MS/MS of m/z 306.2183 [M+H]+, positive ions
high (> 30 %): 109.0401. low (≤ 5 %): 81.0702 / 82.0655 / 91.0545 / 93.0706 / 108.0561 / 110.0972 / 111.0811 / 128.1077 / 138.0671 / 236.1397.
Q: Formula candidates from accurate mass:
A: C10H27N9S (0.0 ppm), C17H27N3O2 (+2.3 ppm), C16H32ClNO2 (-3.7 ppm), C12H28ClN7 (+5.1 ppm), C10H24FN9O (+7.3 ppm); 9 CHNOPSFCl formulas within 10 ppm
Q: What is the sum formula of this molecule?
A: C17H27N3O2
Q: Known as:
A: 3-methyl-5-[3-(oxolan-3-yl)azetidine-1-carbonyl]-1-(pentan-3-yl)-1H-pyrazole
Q: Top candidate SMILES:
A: CCC(CC)n1nc(C)cc1C(=O)N1CC(C2CCOC2)C1
Q: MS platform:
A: Bruker timsTOF Pro 2
Q: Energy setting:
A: 40 eV
Q: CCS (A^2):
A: 176.7
